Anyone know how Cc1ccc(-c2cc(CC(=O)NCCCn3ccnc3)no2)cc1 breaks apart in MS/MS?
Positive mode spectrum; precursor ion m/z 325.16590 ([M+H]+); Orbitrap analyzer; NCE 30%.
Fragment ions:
137.07062 (9) | 200.07041 (12) | 229.09695 (10) | 239.11759 (8) | 257.12823 (100) | 325.16463 (3)
